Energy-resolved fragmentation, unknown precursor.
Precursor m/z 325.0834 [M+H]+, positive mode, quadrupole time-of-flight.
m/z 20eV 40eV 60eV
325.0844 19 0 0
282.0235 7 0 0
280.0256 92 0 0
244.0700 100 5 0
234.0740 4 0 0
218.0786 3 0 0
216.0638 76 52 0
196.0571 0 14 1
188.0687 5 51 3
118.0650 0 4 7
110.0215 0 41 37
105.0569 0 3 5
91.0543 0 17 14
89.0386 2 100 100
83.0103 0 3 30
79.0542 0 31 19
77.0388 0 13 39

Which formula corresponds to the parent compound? C12H15F3N2O3S. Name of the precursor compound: 2-[4-(ethylsulfamoyl)phenyl]-N-(2,2,2-trifluoroethyl)acetamide. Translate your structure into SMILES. CCNS(=O)(=O)c1ccc(CC(=O)NCC(F)(F)F)cc1.
